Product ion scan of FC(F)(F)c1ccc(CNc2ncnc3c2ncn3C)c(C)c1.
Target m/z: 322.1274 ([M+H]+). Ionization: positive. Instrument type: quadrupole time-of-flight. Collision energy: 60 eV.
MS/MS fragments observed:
77.039 (2, C6H5+), 103.055 (6, C8H7+), 104.062 (8), 109.045 (9), 122.057 (3), 123.062 (15, C8H8F+), 127.036 (22, C7H5F2+), 133.046 (100, C9H6F+), 145.026 (3, C7H4F3+), 150.078 (5, C6H8N5+), 151.036 (7, C9H5F2+), 153.052 (32, C9H7F2+), 158.034 (3, C8H5F3+), 171.042 (3, C9H6F3+), 173.058 (57, C9H8F3+)
CCS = 169.6
